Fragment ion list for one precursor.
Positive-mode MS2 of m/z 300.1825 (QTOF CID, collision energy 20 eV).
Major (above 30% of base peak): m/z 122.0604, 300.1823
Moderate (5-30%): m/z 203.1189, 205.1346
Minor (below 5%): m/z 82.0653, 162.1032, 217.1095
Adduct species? [M+H]+. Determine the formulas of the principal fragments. 205.1346 C12H17N2O+, 203.1189 C12H15N2O+, 122.0604 C7H8NO+. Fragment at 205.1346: C12H17N2O+. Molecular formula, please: C16H21N5O. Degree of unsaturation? 9. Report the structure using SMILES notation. COc1ccc(CN2CCC(Nc3cccnn3)CC2)cn1.
